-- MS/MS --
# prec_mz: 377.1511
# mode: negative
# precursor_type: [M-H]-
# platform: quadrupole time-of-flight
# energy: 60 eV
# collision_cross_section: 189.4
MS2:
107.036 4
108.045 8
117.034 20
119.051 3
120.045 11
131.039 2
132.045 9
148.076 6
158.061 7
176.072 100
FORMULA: C22H22N2O4
NAME: N-[1-(1-benzofuran-2-yl)ethyl]-2-[3-(2-oxopyrrolidin-1-yl)phenoxy]acetamide
SMILES: CC(NC(=O)COc1cccc(N2CCCC2=O)c1)c1cc2ccccc2o1
